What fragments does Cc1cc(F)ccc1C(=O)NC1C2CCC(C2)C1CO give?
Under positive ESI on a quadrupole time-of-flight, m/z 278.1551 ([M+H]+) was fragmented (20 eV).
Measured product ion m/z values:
Mz 79.055 h 4 assignment C6H7+; Mz 107.086 h 10; Mz 124.113 h 25 assignment C8H14N+; Mz 137.041 h 100 assignment C8H6FO+; Mz 154.067 h 7 assignment C8H9FNO+; Mz 260.144 h 6 assignment C16H19FNO+; Mz 278.156 h 25 assignment C16H21FNO2+.
CCS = 163.3
